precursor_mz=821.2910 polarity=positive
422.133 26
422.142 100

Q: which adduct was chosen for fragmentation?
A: [2M+Na]+
Q: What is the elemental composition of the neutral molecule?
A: C20H19F2N5O2
Q: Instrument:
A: Bruker timsTOF Pro 2
Q: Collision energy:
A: 60 eV
Q: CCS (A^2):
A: 288.7
